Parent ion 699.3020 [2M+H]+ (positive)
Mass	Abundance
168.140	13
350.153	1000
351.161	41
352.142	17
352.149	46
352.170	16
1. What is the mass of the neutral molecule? 349.1460
2. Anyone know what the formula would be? C17H23N3O3S
3. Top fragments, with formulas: 350.153 C17H24N3O3S+
4. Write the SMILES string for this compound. O=S(=O)(c1c[nH]c2ncccc12)N1CCOC2(CCCCCC2)C1
5. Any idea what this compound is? 4-{1H-pyrrolo[2,3-b]pyridine-3-sulfonyl}-1-oxa-4-azaspiro[5.6]dodecane
6. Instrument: Bruker timsTOF Pro 2
7. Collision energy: 40 eV
8. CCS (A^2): 275.9
